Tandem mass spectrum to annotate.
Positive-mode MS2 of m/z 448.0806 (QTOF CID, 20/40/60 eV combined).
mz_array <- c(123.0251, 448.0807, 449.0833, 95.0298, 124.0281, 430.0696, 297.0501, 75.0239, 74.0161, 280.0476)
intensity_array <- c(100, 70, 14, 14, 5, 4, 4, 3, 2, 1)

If [M+H]+ is correct, the neutral compound is 448.0806 - 1.0073 = 447.0733 Da.
Only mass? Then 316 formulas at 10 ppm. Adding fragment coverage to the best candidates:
C17H19F2N3O5S2 -0.2 ppm, 90%
C11H18F5N3O8S -0.3 ppm, 90%
C17H11F2N7O6 -1.3 ppm, 90%
C20H18FN3O4S2 +2.3 ppm, 90%
The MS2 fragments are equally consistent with C20H18FN3O4S2 and with C17H11F2N7O6; C20H18FN3O4S2 is the formula (+2.3 ppm, RDBE 13).
Identify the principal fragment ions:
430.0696 C20H17FN3O3S2+, loss of water (H2O)
297.0501 C16H10FN2OS+, loss of C4H9NO3S
123.0251 C7H4FO+, loss of C13H15N3O3S2
95.0298 C6H4F+, loss of C14H15N3O4S2
Proposed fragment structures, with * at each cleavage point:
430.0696 *CCN(CC*)S(=O)(=O)c1ccc(-c2csc(NC(=O)c3ccccc3F)n2)cc1
297.0501 *c1ccc(-c2csc(NC(=O)c3ccccc3F)n2)cc1
123.0251 *C(=O)c1ccccc1F
95.0298 *c1ccccc1F
Match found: C20H18FN3O4S2 / O=C(Nc1nc(-c2ccc(S(=O)(=O)N3CCOCC3)cc2)cs1)c1ccccc1F
Be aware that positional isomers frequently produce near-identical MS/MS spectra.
